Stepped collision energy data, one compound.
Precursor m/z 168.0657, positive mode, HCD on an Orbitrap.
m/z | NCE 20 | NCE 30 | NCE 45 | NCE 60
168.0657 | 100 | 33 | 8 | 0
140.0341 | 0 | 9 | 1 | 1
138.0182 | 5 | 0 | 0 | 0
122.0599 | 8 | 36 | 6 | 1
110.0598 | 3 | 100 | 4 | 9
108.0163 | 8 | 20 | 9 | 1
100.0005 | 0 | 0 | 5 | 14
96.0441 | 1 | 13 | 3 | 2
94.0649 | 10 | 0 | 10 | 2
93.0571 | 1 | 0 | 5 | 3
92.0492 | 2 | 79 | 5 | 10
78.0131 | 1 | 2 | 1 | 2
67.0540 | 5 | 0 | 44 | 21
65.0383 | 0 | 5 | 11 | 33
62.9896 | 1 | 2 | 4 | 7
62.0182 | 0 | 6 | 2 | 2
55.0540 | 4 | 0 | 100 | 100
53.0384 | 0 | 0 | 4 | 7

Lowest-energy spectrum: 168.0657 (C8H10NO3+) on top. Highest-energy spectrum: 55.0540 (C4H7+) on top.
adduct: [M+H]+
fragments: 122.0599 C7H8NO+; 110.0598 C6H8NO+; 96.0441 C5H6NO+; 94.0649 C6H8N+; 92.0492 C6H6N+; 55.0540 C4H7+
formula: C8H9NO3
smiles: O=C(O)c1coc(CC2CC2)n1
name: 2-(cyclopropylmethyl)-1,3-oxazole-4-carboxylic acid
